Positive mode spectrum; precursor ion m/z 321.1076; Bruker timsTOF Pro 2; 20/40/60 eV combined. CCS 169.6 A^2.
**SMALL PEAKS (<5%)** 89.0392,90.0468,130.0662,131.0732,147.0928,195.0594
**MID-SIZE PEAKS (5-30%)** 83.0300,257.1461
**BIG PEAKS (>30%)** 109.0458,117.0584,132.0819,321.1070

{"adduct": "[M+H]+", "formula": "C16H17FN2O2S", "smiles": "O=S(=O)(Cc1cccc(F)c1)NCC1(c2ccccn2)CC1"}
